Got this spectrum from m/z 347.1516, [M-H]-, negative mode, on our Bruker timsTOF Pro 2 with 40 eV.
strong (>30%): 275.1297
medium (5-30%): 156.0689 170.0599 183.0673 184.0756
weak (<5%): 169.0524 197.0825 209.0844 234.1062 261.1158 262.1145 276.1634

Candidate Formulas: C20H20N4O2 (+0.7 ppm), C15H26FN2O4P (-7.3 ppm), C20H25FO2S (+8.5 ppm), C11H23F3N4O5 (-9.1 ppm); 62 CHNOPSFCl formulas within 10 ppm
Formula: C20H20N4O2
Fragments: 275.1297 C17H15N4-; 209.0844 C12H9N4-; 183.0673 C10H7N4-; 169.0524 C9H5N4-; 156.0689 C10H8N2-
Rdbe: 13
Smiles: CC(C)c1nc(C=Cc2cnn(Cc3ccccc3)c2)ncc1C(=O)O
